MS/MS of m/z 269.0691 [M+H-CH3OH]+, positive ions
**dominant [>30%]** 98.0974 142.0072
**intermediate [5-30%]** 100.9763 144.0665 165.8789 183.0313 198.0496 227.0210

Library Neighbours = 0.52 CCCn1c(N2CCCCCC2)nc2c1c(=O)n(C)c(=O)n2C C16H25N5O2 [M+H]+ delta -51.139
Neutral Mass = 300.0877
Formula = C13H17ClN2O4
Precursor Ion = C12H14ClN2O3+
Fragments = 183.0313 C8H8ClN2O+, 142.0072 C6H5ClNO+, 98.0974 C6H12N+
Groups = carboxylic acid, amide, methoxy, pyrrolidine, aryl chloride
Smiles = COCC1(C(=O)O)CCCN1C(=O)c1cc(Cl)cn1C
Instrument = Bruker timsTOF Pro 2
Collision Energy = 40 eV
Ccs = 156.2
